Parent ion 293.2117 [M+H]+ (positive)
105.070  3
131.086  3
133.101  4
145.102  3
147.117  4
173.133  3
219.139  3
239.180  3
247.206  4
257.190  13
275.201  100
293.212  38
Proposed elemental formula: C18H28O3
Fragment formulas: 275.201 C18H27O2+; 257.190 C18H25O+; 247.206 C17H27O+; 147.117 C11H15+; 133.101 C10H13+
Instrument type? Orbitrap ID-X
Energy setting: NCE 20
